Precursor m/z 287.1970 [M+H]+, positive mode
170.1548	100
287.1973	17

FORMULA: C14H26N2O4
SMILES: CC1CN(C(C(=O)N(C)CC(=O)O)C(C)C)CC(C)O1
INSTRUMENT: Bruker timsTOF Pro 2
COLLISION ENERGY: 20 eV
CCS: 165.7
